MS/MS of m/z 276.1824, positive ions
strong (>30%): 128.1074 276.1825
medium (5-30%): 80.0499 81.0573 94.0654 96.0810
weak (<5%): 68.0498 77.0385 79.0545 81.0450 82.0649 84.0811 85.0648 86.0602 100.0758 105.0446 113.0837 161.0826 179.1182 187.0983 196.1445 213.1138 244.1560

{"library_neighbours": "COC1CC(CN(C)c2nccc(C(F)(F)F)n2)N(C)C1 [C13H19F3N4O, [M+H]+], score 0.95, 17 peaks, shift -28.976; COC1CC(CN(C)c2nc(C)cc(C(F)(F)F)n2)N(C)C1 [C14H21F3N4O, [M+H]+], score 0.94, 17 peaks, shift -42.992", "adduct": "[M+H]+", "neutral_mass": "275.1746", "candidate_formulas": "C14H21N5O (+1.9 ppm), C12H26N3O2P (-4.1 ppm), C13H26ClN3O (-4.8 ppm); 7 CHNOPSFCl formulas within 10 ppm", "formula": "C14H21N5O", "fragments": "128.1074 C7H14NO+; 96.0810 C6H10N+; 94.0654 C6H8N+", "smiles": "C(#N)c1cc(C)nc(N(C)CC2CC(OC)CN2C)n1", "instrument": "Bruker timsTOF Pro 2", "collision_energy": "20/40/60 eV combined", "ccs": "159.3"}
